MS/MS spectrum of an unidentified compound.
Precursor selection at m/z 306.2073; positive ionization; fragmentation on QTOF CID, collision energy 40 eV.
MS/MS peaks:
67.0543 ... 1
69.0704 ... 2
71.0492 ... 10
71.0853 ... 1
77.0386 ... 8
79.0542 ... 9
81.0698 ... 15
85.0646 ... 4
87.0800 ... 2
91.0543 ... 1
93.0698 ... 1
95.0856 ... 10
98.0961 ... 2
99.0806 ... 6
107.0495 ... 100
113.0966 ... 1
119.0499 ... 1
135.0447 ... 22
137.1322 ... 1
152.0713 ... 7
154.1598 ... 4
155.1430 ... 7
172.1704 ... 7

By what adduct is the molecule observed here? [M+H]+
Molecular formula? C18H27NO3
Compound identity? N-[(2-tert-butyloxan-3-yl)methyl]-2-(2-hydroxyphenyl)acetamide
Give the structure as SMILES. CC(C)(C)C1OCCCC1CNC(=O)Cc1ccccc1O
